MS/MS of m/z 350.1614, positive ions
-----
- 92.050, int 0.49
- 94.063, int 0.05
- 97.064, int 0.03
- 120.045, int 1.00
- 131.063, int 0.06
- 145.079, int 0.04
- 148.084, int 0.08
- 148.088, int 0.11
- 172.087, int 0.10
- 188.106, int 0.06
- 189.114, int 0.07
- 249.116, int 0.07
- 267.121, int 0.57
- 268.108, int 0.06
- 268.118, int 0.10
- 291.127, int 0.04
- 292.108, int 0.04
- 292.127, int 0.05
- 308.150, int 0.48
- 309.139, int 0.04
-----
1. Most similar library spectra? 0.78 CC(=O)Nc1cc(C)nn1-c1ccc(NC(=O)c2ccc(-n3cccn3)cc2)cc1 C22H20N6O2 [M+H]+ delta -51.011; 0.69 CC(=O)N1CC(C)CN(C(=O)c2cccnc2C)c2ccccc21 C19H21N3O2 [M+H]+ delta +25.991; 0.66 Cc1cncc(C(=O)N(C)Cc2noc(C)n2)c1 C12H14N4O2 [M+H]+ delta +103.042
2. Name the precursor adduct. [M+H]+
3. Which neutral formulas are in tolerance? C19H19N5O2 (+0.7 ppm), C13H24ClF4N3O (-0.8 ppm), C11H20F5N5O2 (+1.2 ppm), C14H25FN3O4P (-7.3 ppm), C17H18F3N5 (+7.7 ppm); 54 CHNOPSFCl formulas within 10 ppm
4. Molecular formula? C19H19N5O2
5. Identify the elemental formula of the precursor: C19H20N5O2+
6. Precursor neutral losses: C2H2O (ketene) to 308.150
7. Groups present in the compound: amide; benzene ring; pyridine; pyrazole
8. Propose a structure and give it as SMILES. CC(=O)Nc1cc(C)nn1-c1ccc(NC(=O)c2cccnc2C)cc1
9. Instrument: Bruker timsTOF Pro 2
10. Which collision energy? 40 eV
11. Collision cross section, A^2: 192.1
